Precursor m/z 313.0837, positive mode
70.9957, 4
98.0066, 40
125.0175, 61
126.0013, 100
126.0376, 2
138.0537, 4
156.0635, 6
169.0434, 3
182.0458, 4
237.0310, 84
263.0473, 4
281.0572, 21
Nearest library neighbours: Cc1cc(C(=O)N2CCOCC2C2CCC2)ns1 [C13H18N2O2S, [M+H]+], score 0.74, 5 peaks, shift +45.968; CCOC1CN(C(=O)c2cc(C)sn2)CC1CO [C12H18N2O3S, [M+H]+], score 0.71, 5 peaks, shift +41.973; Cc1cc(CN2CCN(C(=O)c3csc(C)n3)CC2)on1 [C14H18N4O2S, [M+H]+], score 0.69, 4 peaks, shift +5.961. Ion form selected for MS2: [M+H]+. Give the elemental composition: C11H15F3N2O3S. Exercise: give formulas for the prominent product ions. 281.0572 C10H12F3N2O2S+, 263.0473 C10H10F3N2OS+, 237.0310 C8H8F3N2OS+, 156.0635 C5H9F3NO+, 126.0013 C5H4NOS+. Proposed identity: N-(2-methoxyethyl)-5-methyl-N-(3,3,3-trifluoro-2-hydroxypropyl)-1,2-thiazole-3-carboxamide. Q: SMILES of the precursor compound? COCCN(CC(O)C(F)(F)F)C(=O)c1cc(C)sn1. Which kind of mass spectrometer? Bruker timsTOF Pro 2. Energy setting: 40 eV. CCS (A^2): 160.5.
